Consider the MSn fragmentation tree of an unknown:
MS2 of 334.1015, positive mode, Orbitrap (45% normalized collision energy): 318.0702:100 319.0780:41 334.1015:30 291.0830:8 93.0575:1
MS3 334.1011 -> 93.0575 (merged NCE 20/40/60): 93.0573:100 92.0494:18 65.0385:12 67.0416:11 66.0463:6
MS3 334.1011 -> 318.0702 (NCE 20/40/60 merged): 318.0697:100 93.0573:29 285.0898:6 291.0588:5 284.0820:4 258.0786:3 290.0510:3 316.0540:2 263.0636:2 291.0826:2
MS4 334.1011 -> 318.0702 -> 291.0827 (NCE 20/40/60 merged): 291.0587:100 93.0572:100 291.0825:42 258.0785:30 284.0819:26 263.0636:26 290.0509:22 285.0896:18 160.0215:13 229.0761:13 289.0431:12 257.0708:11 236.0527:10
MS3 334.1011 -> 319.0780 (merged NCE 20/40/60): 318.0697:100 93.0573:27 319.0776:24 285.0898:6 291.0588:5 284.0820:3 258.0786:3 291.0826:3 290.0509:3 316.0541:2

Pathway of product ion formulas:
C19H16N3OS+ -(C13H9N2OS)-> C6H7N+
C19H16N3OS+ -(CH4)-> C18H12N3OS+
C19H16N3OS+ -(CH3)-> C18H13N3OS+
Give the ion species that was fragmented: [M+H]+. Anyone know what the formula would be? C19H15N3OS. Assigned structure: COc1ccccc1-c1ccc(C#N)c(SCc2ccncc2)n1.
